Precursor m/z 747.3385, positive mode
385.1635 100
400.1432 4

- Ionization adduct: [2M+Na]+
- Deduce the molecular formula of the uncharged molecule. C21H22N4O2
- Assigned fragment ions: 385.1635 C21H22N4NaO2+
- Instrument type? Bruker timsTOF Pro 2
- Which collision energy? stepped 20/40/60 eV
- Collision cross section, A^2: 273.0
